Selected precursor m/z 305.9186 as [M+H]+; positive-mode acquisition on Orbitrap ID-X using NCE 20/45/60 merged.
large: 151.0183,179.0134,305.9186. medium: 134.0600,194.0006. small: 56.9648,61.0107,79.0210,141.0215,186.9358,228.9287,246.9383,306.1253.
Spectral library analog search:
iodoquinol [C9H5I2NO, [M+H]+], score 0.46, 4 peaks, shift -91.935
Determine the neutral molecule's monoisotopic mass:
304.9104
State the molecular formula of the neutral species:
C9H5ClINO
Structure, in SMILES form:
c1c(I)c(O)c2ncccc2c1Cl
Which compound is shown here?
clioquinol
